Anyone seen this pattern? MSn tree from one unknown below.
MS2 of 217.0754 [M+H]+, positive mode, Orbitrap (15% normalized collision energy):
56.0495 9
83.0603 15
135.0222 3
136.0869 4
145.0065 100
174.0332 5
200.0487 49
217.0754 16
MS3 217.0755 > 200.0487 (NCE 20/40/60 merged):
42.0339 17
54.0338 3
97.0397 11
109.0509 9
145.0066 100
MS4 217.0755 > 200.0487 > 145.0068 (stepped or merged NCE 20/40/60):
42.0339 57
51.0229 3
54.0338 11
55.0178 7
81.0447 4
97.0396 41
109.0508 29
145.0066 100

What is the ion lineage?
C7H13N4O2S+ -(H3N)-> C7H10N3O2S+ -(C3H5N)-> C4H5N2O2S+
{"formula": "C7H12N4O2S", "smiles": "n1(C)cc(S(=O)(=O)N2CC(N)C2)cn1", "name": "1-[(1-methyl-1H-pyrazol-4-yl)sulfonyl]azetidin-3-amine"}
